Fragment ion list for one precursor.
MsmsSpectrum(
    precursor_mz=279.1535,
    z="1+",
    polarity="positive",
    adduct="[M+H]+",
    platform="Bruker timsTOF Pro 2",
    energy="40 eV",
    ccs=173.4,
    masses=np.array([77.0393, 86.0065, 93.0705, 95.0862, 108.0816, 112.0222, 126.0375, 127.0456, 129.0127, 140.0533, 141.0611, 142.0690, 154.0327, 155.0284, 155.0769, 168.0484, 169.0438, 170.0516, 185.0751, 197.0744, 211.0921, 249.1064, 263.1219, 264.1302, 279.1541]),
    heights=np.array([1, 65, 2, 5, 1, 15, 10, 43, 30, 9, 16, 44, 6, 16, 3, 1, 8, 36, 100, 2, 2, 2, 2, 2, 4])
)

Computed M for [M+H]+: 279.1535 - 1.0073 = 278.1462
How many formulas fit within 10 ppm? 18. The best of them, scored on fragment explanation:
C12H23FN2O2S -0.7 ppm, 91%
C15H22N2OS +3.4 ppm, 100%
C14H24ClFO2 +4.8 ppm, 37%
C12H26N2OS2 -8.7 ppm, 42%
C8H19FN8S +8.9 ppm, 52%
Result: C15H22N2OS explains the most MS/MS signal at +3.4 ppm, RDBE 6.
Top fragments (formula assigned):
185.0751 C8H13N2OS+, loss of C7H10
170.0516 C7H10N2OS+, loss of C8H13
142.0690 C7H12NS+, loss of C8H11NO
141.0611 C7H11NS+, loss of C8H12NO
129.0127 C4H5N2OS+, loss of C11H18
127.0456 C6H9NS+, loss of C9H14NO
86.0065 C3H4NS+, loss of C12H19NO
Product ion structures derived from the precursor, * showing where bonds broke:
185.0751 *NC(=O)c1cnc(C(C)(C)C)s1
142.0690 *c1cnc(C(C)(C)C)s1
141.0611 *c1cnc(C(C)(C)C)s1
129.0127 *NC(=O)c1cnc(*)s1
Everything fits 2-tert-butyl-N-(dicyclopropylmethyl)-1,3-thiazole-5-carboxamide, C15H22N2OS, SMILES CC(C)(C)c1ncc(C(=O)NC(C2CC2)C2CC2)s1.
